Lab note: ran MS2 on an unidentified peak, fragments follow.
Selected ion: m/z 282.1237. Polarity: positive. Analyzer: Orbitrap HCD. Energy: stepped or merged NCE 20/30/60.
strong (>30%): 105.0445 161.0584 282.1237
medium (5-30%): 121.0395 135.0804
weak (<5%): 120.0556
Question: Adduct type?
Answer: [M+H]+
Question: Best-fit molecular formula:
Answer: C16H15N3O2
Question: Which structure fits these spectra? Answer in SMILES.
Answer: Cc1cc(C)cc(OCc2nc(-c3cccnc3)no2)c1
